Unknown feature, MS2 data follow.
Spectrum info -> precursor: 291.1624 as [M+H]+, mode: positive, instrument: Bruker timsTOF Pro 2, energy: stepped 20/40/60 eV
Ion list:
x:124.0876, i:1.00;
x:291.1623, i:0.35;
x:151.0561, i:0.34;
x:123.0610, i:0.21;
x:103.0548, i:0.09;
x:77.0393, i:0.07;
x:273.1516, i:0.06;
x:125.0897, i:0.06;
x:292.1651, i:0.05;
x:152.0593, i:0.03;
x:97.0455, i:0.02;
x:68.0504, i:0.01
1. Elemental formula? C15H19FN4O
2. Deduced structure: Cc1cc(C(=O)NCCc2nnc(C)n2C)cc(C)c1F
